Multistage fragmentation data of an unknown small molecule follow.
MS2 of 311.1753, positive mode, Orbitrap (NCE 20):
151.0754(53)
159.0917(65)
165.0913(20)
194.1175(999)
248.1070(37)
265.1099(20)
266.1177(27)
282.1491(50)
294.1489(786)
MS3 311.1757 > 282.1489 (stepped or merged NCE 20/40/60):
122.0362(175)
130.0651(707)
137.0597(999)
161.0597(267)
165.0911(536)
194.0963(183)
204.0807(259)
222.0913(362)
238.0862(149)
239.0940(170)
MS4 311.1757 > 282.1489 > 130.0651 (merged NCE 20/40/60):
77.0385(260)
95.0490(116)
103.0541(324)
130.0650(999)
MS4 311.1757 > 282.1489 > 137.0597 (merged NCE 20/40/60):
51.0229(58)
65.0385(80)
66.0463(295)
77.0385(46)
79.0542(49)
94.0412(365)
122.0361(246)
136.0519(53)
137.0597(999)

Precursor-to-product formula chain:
C19H23N2O2+ -(CH3N)-> C18H20NO2+ -(C9H12O2)-> C9H8N+
C19H23N2O2+ -(CH3N)-> C18H20NO2+ -(C10H11N)-> C8H9O2+
Adduct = [M+H]+
Formula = C19H22N2O2
Smiles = NCC(c1ccc(OCC)c(OC)c1)c1c[nH]c2ccccc12
